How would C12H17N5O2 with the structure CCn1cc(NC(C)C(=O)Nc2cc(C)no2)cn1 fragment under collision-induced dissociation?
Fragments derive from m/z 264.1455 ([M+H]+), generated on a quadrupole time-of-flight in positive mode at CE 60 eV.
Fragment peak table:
>30%: 83.0609 / 110.0715 / 81.0453
5-30%: 69.0455 / 82.0297 / 82.0529 / 96.0569 / 138.1022
